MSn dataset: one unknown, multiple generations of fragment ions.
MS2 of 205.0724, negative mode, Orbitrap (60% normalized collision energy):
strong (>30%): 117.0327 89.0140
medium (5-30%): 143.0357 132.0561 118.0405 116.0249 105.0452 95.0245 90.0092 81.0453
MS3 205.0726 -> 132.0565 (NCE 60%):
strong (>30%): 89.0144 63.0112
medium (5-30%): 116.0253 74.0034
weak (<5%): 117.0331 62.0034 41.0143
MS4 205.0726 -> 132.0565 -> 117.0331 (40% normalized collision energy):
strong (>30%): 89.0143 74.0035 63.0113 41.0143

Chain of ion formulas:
C9H9N4O2- -(C2H3NO2)-> C7H6N3- -(CH3)-> C6H3N3-
Selected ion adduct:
[M-H]-
Write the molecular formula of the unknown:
C9H10N4O2
Identify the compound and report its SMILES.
Cn1cc(-c2ccn(CC(=O)O)n2)cn1
